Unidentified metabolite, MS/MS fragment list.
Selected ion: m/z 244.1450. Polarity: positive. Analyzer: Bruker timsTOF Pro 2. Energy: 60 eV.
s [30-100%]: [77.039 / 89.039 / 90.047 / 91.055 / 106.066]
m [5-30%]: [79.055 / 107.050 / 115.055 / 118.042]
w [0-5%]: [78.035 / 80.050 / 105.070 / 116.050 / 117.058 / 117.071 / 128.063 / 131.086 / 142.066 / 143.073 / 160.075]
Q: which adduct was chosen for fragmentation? [M+H]+
Deduce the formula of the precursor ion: C14H18N3O+
Calculated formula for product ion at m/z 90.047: C7H6+
What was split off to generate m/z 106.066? C7H10N2O
Characteristic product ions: 91.055 = benzyl/tropylium, 77.039 = phenyl
Neutral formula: C14H17N3O
Total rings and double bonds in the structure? 8
Enter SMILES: CC(C)NC(=O)c1ccc(Cn2cccn2)cc1
